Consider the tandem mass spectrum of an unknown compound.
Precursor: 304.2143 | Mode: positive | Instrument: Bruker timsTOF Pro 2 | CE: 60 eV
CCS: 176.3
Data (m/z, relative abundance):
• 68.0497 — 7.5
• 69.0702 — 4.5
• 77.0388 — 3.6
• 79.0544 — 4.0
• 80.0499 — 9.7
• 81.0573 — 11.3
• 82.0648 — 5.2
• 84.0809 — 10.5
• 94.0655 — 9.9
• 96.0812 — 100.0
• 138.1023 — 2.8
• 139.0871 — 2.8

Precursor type [M+H]+; M(neutral) = 304.2143 - 1.0073 = 303.2070 Da.
Q: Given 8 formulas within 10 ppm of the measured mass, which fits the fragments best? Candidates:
C13H26FN5O2 -0.1 ppm, 98%
C14H30N3O2P -1.8 ppm, 98%
C16H25N5O +3.7 ppm, 100%
C13H29N5OS -7.4 ppm, 98%
C15H29NO5 +8.1 ppm, 82%
Coverage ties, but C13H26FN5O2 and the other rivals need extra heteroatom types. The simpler C16H25N5O is right (+3.7 ppm; RDBE 7).
Candidate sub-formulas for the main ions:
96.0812 C6H10N+, loss of C10H16N4O
94.0655 C6H8N+, loss of C10H18N4O
84.0809 C5H10N+, loss of C11H16N4O
82.0648 C5H8N+, loss of C11H18N4O
81.0573 C5H7N+, loss of C11H19N4O
80.0499 C5H6N+, loss of C11H20N4O
68.0497 C4H6N+, loss of C12H20N4O
Substructure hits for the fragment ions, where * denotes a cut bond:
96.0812 *CC1CCCN1C*
94.0655 *CC1CCCN1C*
68.0497 *C1CCCN1*
Note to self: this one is Cc1cnn(CC2CCCN2Cc2noc(CC(C)C)n2)c1, C16H25N5O.
